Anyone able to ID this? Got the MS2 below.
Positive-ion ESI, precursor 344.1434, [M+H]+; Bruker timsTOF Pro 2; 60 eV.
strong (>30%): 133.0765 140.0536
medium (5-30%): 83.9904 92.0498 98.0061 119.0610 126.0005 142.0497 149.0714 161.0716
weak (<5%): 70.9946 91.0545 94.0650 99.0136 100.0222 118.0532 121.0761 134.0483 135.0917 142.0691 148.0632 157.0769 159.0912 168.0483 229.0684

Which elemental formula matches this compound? C18H21N3O2S. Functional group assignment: amide; lactam; benzene ring; thiazole. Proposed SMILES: C1CN(C(=O)c2cnc(CC(C)C)s2)c2ccccc2N(C)C1=O.
